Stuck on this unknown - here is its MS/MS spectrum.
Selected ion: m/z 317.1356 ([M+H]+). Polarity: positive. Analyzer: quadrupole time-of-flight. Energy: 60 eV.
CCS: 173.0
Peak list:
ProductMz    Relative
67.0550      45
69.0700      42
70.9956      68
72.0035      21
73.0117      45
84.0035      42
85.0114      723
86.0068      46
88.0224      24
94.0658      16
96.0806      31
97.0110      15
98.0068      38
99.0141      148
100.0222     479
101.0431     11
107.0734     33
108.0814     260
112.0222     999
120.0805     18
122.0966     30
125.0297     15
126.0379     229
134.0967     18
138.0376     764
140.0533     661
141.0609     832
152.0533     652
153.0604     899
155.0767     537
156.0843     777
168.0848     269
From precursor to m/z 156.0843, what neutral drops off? C6H11NO2S. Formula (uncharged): C14H24N2O2S2. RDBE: 4. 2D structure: CC(C)(C)c1nc(CCNS(=O)(=O)CC2CCC2)cs1.
